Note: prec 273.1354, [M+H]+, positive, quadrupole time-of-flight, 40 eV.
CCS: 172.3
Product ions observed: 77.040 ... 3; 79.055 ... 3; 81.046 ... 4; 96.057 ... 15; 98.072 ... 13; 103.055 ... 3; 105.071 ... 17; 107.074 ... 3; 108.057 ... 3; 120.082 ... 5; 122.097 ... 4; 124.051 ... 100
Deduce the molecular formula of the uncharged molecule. C14H16N4O2
Proposed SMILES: Cc1cc(C)cc(NC(=O)C(=O)Nc2ccn(C)n2)c1
Record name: N'-(3,5-dimethylphenyl)-N-(1-methyl-1H-pyrazol-3-yl)ethanediamide
